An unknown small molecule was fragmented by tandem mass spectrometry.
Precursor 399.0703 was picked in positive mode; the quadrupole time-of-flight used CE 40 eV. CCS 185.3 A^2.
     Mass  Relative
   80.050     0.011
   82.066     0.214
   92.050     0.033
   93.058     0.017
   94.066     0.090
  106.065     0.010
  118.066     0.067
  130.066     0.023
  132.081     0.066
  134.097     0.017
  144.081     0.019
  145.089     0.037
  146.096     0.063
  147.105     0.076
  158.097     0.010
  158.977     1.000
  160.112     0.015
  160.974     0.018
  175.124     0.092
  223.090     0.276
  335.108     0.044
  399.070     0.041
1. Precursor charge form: [M+H]+
2. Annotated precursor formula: C18H21Cl2N2O2S+
3. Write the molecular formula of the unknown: C18H20Cl2N2O2S
4. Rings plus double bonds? 9
5. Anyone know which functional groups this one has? sulfonamide, benzene ring, pyridine, piperidine, aryl chloride
6. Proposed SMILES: Clc1cccc(Cl)c1CS(=O)(=O)N1CCC(Cc2cccnc2)CC1
